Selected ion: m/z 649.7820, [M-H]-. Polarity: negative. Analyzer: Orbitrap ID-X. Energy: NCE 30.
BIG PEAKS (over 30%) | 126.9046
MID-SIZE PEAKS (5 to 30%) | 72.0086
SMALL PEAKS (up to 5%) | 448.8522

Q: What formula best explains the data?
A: C15H12I3NO4
Q: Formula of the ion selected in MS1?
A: C15H11I3NO4-
Q: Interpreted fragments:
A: 448.8522 C13H7I2O2-; 126.9046 I-; 72.0086 C2H2NO2-
Q: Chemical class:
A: Amino acids, peptides, and analogues
Q: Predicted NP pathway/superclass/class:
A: Amino acids and Peptides / Small peptides
Q: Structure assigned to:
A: liothyronine
Q: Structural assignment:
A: NC(Cc1cc(I)c(Oc2ccc(O)c(I)c2)c(I)c1)C(=O)O
